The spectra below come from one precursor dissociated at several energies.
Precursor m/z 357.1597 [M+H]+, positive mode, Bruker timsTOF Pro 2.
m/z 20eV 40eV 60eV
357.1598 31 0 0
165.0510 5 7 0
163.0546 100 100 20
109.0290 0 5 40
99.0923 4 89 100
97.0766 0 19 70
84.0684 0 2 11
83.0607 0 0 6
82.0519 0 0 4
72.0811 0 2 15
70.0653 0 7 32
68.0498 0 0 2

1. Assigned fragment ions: 109.0290 C6H5O2+; 99.0923 C5H11N2+; 97.0766 C5H9N2+; 84.0684 C4H8N2+; 72.0811 C4H10N+; 70.0653 C4H8N+
2. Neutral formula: C15H24N4O4S
3. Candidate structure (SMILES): Cc1ccoc1C(=O)N1CCN(S(=O)(=O)N2CCN(C)CC2)CC1
